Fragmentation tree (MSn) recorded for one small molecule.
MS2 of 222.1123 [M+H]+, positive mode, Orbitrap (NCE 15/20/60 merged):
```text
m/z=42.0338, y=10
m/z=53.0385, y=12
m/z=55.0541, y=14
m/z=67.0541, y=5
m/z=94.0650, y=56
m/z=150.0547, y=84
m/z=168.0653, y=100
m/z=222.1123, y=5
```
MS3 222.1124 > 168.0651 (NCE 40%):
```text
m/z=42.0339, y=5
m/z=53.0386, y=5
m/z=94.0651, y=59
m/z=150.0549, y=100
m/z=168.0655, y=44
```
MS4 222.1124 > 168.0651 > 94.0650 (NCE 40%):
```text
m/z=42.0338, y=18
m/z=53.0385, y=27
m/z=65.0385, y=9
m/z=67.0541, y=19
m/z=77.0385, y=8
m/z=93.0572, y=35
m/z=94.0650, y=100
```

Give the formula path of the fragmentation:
C12H16NO3+ -(C4H6)-> C8H10NO3+ -(C2H2O3)-> C6H8N+
Question: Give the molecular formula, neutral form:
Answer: C12H15NO3
Question: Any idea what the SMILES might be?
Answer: Cc1cc(C)c(C(=O)O)c(OC2CCC2)n1
